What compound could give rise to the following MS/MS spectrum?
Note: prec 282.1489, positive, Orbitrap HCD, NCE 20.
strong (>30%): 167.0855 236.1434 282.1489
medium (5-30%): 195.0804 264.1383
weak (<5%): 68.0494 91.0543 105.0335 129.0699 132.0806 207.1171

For [M+H]+ the neutral molecule weighs 282.1489 - 1.0073 = 281.1416.
Searched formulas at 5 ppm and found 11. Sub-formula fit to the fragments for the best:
C18H19NO2 +0.2 ppm, 100%
C9H21FN5O2P -0.2 ppm, 97%
C10H21ClFN5O -0.9 ppm, 31%
C8H17F2N7O2 +1.6 ppm, 97%
C10H23N3O4S +2.5 ppm, 23%
Result: C18H19NO2 (+0.2 ppm, RDBE 10). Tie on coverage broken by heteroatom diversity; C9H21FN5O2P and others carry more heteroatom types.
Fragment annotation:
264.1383 C18H18NO+, loss of water (H2O)
236.1434 C17H18N+, loss of formic acid (or H2O + CO) (CH2O2)
195.0804 C14H11O+, loss of C4H9NO
167.0855 C13H11+, loss of C5H9NO2
68.0494 C4H6N+, loss of C14H14O2
Substructures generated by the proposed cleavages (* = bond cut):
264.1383 *C(=O)C(c1ccccc1)(c1ccccc1)C1CCNC1
236.1434 *C(c1ccccc1)(c1ccccc1)C1CCNC1
195.0804 *C(=O)C(*)(c1ccccc1)c1ccccc1
167.0855 *C(*)(c1ccccc1)c1ccccc1
The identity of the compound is O=C(O)C(c1ccccc1)(c1ccccc1)C1CCNC1, formula C18H19NO2.
